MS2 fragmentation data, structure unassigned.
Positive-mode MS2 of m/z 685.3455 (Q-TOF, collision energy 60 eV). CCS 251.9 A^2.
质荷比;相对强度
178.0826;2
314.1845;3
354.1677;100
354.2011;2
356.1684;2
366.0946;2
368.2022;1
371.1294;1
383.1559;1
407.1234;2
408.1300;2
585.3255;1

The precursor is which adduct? [2M+Na]+. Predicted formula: C19H25NO4. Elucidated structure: Cc1ccc(C2(C(=O)N3CCC(C(=O)O)CC3)CCOCC2)cc1. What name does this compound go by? 1-[4-(4-methylphenyl)oxane-4-carbonyl]piperidine-4-carboxylic acid.
